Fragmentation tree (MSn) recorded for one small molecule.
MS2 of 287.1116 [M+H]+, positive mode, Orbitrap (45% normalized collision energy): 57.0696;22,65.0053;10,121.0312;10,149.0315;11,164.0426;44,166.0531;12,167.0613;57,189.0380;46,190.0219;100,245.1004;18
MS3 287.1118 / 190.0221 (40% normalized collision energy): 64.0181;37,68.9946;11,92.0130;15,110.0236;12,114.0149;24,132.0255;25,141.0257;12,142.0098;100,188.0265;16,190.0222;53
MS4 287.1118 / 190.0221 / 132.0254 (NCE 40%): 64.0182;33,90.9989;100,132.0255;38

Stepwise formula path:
C12H14F3N4O+, minus C6H11N gives C6H3F3N3O+
Q: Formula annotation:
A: C12H13F3N4O
Q: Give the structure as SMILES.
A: CCC(C)C1=NN(c2ccc(C(F)(F)F)nn2)C(=O)C1
